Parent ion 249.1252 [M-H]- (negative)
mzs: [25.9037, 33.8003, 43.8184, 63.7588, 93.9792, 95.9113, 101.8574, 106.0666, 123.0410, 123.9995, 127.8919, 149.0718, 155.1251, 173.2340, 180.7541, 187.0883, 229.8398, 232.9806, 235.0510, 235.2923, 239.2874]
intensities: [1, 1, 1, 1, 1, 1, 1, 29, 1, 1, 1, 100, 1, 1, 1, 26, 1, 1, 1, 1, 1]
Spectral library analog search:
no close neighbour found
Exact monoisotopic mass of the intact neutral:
250.1317
Molecular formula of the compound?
C13H18N2O3
Annotated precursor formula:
C13H17N2O3-
Fragment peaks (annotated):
187.0883 C11H11N2O-; 149.0718 C8H9N2O-; 106.0666 C7H8N-
Deduced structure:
O=C(NCC1(O)CCOC1)c1[nH]ccc1C1CC1
Proper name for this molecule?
3-cyclopropyl-N-[(3-hydroxyoxolan-3-yl)methyl]-1H-pyrrole-2-carboxamide
Instrument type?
Bruker timsTOF Pro 2
Which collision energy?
40 eV
Collision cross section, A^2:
171.5
